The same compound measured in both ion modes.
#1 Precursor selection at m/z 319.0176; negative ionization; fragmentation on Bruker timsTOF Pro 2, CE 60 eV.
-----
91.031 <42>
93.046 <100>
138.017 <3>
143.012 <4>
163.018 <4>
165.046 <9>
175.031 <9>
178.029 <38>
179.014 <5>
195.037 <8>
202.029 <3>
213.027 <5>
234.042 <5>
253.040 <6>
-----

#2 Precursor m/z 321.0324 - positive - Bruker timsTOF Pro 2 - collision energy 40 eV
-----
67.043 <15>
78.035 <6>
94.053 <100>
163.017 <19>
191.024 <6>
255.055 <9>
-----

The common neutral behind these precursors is 320.0249 from 319.0176 as [M-H]-; 320.0251 from 321.0324 as [M+H]+.
From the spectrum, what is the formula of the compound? C12H8F4N2O2S. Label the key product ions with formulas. from the [M-H]- precursor, 163.018 C7H3F4-, 143.012 C7H2F3-, 93.046 C5H5N2-, 91.031 C5H3N2-. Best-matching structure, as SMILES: c1c(S(=O)(=O)Nc2ccccn2)ccc(F)c1C(F)(F)F.
